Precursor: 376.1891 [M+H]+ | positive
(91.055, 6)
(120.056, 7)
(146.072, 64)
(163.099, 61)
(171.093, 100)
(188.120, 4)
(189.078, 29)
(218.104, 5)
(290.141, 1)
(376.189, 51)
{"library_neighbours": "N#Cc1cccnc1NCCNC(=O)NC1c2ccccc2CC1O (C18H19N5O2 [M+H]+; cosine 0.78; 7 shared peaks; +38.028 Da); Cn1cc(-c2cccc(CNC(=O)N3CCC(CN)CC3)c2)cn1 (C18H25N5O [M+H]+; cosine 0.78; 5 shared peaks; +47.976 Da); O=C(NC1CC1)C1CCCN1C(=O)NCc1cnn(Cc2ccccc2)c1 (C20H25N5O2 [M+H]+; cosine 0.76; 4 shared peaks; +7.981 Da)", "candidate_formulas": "C15H32F2NO3PS (+2.6 ppm), C20H21N7O (+2.8 ppm), C17H27F2N3O2S (+7.0 ppm), C11H29N5O7S (+8.1 ppm); 66 CHNOPSFCl formulas within 10 ppm", "formula": "C20H21N7O", "fragments": "218.104 C10H12N5O+, 189.078 C9H9N4O+, 188.120 C11H14N3+, 171.093 C11H11N2+, 163.099 C8H11N4+, 146.072 C8H8N3+, 120.056 C6H6N3+, 91.055 C7H7+", "smiles": "CC(NC(=O)NCc1ccc(Cn2ccnc2)cc1)c1nnc2ccccn12", "instrument": "Bruker timsTOF Pro 2", "collision_energy": "20 eV", "ccs": "177.5"}
